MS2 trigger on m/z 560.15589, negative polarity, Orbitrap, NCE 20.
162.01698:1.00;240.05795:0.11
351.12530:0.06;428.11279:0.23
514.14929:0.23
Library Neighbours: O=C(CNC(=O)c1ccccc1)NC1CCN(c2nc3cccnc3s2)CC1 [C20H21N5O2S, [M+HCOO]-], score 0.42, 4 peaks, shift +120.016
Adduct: [M+HCOO]-
Candidate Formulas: C23H26N5O7P (+1.4 ppm), C27H25ClF3N3O2 (-2.0 ppm), C21H26FN3O11 (+5.0 ppm); 205 CHNOPSFCl formulas within 5 ppm
Formula: C27H25ClF3N3O2
Class: Stilbenes
Smiles: C(#N)c1cccc(C(Cc2ccc(Cl)cc2)C(C)NC(=O)C(C)(C)Oc2ccc(C(F)(F)F)cn2)c1
